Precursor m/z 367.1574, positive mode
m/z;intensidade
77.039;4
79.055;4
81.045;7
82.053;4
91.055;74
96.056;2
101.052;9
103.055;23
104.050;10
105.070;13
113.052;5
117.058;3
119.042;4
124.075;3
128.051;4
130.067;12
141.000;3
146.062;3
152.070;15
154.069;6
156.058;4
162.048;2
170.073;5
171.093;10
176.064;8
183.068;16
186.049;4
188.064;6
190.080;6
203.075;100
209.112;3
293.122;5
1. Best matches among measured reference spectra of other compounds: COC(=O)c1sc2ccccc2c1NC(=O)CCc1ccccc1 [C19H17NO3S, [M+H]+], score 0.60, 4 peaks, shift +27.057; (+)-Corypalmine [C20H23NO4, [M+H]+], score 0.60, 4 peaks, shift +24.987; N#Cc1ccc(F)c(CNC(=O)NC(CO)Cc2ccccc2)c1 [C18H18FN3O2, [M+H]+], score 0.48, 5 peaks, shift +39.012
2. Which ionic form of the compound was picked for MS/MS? [M+H]+
3. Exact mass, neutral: 366.1503
4. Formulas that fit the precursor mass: C17H20F2N4O3 (-0.6 ppm), C16H24F2O7 (+3.0 ppm), C16H25ClF2N2O3 (-5.6 ppm); 89 CHNOPSFCl formulas within 10 ppm
5. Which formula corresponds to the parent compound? C17H20F2N4O3
6. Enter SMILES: CCOC(C(=O)N1CCn2c(nn(CC(F)F)c2=O)C1)c1ccccc1
7. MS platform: Bruker timsTOF Pro 2
8. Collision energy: 60 eV
9. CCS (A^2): 180.5
